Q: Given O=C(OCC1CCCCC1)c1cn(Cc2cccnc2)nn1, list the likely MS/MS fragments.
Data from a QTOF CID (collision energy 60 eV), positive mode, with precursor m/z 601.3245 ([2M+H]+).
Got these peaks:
92.0498 | 83,
93.0576 | 100,
97.1017 | 13,
106.0663 | 2,
133.0763 | 11,
159.0550 | 4,
177.0674 | 11,
187.0623 | 36,
205.0724 | 21
